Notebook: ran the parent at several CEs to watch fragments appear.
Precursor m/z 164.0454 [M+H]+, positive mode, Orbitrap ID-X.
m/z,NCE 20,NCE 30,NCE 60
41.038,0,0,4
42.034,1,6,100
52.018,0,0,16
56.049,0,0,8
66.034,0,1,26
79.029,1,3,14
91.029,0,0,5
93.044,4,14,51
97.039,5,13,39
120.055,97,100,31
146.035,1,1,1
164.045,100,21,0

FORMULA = C7H5N3O2
SMILES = O=C(O)c1cnc2cccnn12
